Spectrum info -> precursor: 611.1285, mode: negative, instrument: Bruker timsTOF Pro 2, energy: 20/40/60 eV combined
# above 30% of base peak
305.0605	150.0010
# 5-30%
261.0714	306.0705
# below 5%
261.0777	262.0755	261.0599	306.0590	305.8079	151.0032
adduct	[2M-H]-
neutral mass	306.0674
formula	C14H14N2O4S
smiles	CC1(C(=O)O)CCN(C(=O)c2csc(-c3ccoc3)n2)C1
